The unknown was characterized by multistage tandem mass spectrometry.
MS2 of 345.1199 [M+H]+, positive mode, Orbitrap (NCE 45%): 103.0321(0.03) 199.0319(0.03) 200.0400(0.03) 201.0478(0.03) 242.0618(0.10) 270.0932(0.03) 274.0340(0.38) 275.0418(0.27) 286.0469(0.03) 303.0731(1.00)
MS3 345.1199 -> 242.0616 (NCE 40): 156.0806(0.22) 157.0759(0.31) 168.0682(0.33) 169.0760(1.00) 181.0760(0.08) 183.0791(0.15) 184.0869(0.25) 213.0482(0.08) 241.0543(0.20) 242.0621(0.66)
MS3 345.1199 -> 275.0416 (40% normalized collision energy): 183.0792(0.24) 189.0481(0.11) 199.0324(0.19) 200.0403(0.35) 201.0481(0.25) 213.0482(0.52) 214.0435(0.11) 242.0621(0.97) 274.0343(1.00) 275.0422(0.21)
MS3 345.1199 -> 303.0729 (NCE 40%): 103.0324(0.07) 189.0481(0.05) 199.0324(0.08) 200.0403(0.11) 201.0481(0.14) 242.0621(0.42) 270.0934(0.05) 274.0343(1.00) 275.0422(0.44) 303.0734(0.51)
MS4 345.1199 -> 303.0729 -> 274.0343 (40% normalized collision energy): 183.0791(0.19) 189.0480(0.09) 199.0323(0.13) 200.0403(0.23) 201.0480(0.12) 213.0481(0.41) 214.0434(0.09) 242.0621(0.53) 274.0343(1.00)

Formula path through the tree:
C17H21N4S2+ -(C5H11S)-> C12H10N4S+
C17H21N4S2+ -(C5H10)-> C12H11N4S2+
C17H21N4S2+ -(C3H6)-> C14H15N4S2+ -(C2H5)-> C12H10N4S2+
Formula	C17H20N4S2
Smiles	CCn1c(SC(C)C)nnc1-c1cc(-c2ccccc2)sc1N
